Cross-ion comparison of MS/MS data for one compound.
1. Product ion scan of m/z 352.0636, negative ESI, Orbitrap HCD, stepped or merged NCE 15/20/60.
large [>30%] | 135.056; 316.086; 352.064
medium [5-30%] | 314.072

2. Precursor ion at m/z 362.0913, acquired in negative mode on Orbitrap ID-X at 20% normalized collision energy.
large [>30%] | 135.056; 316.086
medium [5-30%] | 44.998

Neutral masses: 317.0942 from 352.0636 as [M+Cl]-, 317.0931 from 362.0913 as [M+HCOO]-.
1. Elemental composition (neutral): C16H16ClN3O2
2. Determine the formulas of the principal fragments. from the [M+HCOO]- precursor, 316.086 C16H15ClN3O2-; 135.056 C7H7N2O-
3. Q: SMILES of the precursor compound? O=C(NCCn1cnc(C2CC2)cc1=O)c1ccc(Cl)cc1
